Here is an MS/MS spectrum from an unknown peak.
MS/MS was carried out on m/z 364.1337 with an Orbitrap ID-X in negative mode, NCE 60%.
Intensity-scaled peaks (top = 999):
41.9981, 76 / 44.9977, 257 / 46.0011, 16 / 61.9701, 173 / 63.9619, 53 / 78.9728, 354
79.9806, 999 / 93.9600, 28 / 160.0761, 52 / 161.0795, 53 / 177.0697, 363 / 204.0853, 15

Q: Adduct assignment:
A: [M-H]-
Q: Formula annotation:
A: C17H23N3O4S
Q: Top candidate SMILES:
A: Cc1oc2ccccc2c1CNC(=O)N1CCC(CS(N)(=O)=O)CC1
